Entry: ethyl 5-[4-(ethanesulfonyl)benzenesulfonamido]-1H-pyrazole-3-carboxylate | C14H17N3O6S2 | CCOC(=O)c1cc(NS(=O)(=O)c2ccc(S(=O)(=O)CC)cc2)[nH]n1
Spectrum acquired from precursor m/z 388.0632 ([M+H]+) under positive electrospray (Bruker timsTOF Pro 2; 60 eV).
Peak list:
1) 81.032 100
2) 85.011 5
3) 96.003 2 C5H4S+
4) 97.011 2 C5H5S+
5) 109.027 90
6) 113.006 15 C5H5OS+
7) 122.990 5 C6H3OS+
8) 123.998 9
9) 128.050 3
10) 129.057 4
11) 141.001 80 C6H5O2S+
12) 169.032 4 C8H9O2S+
13) 185.059 2
14) 197.038 4
15) 249.020 6
Ion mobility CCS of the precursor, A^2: 197.6
